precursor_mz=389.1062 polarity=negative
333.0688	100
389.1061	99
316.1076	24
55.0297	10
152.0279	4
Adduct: [M-H]-
Formula: C21H18N4O2S
Rdbe: 15
Name: 3-(4-acetylphenyl)-2-[4-methyl-2-(methylamino)-1,3-thiazol-5-yl]-4(3H)-quinazolinone
Smiles: CNc1nc(C)c(-c2nc3ccccc3c(=O)n2-c2ccc(C(C)=O)cc2)s1
Instrument: Orbitrap ID-X
Collision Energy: NCE 20
